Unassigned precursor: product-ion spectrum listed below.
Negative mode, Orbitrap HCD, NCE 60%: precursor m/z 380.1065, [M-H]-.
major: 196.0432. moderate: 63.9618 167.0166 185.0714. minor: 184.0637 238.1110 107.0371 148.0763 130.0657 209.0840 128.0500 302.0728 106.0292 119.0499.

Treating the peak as [M-H]- leaves a neutral of 380.1065 + 1.0073 = 381.1138 Da.
There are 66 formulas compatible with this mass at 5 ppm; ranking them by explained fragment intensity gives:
C20H19N3O3S -2.5 ppm, 92%
C11H21FN7O3PS -2.7 ppm, 92%
C11H18F2N7O4P +3.1 ppm, 92%
Candidate C20H19N3O3S preferred (-2.5 ppm, RDBE 13); candidates such as C11H18F2N7O4P achieve the same coverage only with more heteroatom kinds.
Explained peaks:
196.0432 C9H10NO2S-, loss of C11H8N2O
185.0714 C11H9N2O-, loss of C9H9NO2S
184.0637 C11H8N2O-, loss of C9H10NO2S
167.0166 C8H7O2S-, loss of C12H11N3O
63.9618 O2S-, loss of C20H18N3O
Candidate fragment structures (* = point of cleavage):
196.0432 *S(=O)(=O)c1ccc2c(c1)CNCC2
185.0714 *Nc1ccc(Oc2cccnc2)cc1
184.0637 *Nc1ccc(Oc2cccnc2)cc1
Candidate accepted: O=S(=O)(Nc1ccc(Oc2cccnc2)cc1)c1ccc2c(c1)CNCC2, C20H19N3O3S.
